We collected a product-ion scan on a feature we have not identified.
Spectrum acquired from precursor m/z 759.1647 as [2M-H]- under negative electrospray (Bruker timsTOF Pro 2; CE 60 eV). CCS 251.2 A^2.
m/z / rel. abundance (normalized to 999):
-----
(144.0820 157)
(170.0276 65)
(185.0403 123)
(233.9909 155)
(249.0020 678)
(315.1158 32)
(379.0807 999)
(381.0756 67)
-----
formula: C17H20N2O4S2
smiles: CNS(=O)(=O)c1cccc(S(=O)(=O)NC2CCc3cc(C)ccc32)c1
